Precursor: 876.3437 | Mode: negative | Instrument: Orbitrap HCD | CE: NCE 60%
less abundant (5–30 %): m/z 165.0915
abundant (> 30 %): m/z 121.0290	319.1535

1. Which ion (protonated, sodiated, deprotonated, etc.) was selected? [M+HCOO]-
2. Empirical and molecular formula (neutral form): C45H53NO14
3. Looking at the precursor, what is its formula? C46H54NO16-
4. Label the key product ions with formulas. 319.1535 C18H23O5-, 165.0915 C10H13O2-, 121.0290 C7H5O2-
5. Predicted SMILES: CC=C(C)C(=O)NC(c1ccccc1)C(O)C(=O)OC1CC2(O)C(OC(=O)c3ccccc3)C3C4(OC(C)=O)COC4CC(O)C3(C)C(=O)C(OC(C)=O)C(=C1C)C2(C)C
6. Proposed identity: Cephalomannine
7. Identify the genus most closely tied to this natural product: Taxus
